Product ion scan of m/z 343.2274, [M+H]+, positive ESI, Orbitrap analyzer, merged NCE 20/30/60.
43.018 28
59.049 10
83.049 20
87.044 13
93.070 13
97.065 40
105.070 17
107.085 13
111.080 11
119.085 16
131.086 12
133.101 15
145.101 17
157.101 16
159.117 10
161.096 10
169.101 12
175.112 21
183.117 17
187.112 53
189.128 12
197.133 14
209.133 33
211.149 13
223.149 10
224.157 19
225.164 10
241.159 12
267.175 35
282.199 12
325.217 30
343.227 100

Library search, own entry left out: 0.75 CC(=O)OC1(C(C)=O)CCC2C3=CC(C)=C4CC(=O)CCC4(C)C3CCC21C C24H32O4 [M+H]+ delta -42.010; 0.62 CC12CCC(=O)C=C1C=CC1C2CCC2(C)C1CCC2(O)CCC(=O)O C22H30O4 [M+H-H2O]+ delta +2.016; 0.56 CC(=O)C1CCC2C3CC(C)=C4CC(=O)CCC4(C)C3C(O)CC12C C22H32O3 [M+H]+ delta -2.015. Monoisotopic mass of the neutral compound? 342.2195. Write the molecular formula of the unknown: C22H30O3. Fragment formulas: 325.217 C22H29O2+; 267.175 C19H23O+; 209.133 C16H17+; 187.112 C13H15O+; 175.112 C12H15O+; 97.065 C6H9O+; 83.049 C5H7O+; 43.018 C2H3O+. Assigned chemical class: Pregnane steroids. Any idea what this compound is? megestrol. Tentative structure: CC(=O)C1(O)CCC2C3C=C(C)C4=CC(=O)CCC4(C)C3CCC21C.
